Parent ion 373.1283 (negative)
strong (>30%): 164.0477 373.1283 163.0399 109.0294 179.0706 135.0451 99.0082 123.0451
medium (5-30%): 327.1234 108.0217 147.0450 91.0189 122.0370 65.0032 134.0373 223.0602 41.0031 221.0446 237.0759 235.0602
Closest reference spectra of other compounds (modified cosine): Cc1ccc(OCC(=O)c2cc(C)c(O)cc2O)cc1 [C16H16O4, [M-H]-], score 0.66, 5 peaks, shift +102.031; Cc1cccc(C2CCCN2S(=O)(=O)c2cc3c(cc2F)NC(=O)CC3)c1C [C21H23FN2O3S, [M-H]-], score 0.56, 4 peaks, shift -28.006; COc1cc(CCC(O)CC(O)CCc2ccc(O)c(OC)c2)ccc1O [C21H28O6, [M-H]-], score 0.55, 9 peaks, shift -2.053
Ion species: [M-H]-
Based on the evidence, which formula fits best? C20H22O7
Which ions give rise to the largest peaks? 327.1234 C19H19O5-, 179.0706 C10H11O3-, 164.0477 C9H8O3-, 163.0399 C9H7O3-, 135.0451 C8H7O2-, 123.0451 C7H7O2-, 109.0294 C6H5O2-, 99.0082 C4H3O3-
Compound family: Lignans, neolignans and related compounds > Furanoid lignans > Tetrahydrofuran lignans
npclassifier: Shikimates and Phenylpropanoids / Lignans / Dibenzylbutyrolactone lignans
Connectivity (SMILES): COc1cc(CC2COC(=O)C2(O)Cc2ccc(O)c(OC)c2)ccc1O
Where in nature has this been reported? Wikstroemia indica, Trachelospermum axillare, Bupleurum salicifolium, among others
Instrument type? Orbitrap ID-X, MSn scans merged into one pseudo-MS2
Energy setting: NCE 20/30/40/60 merged
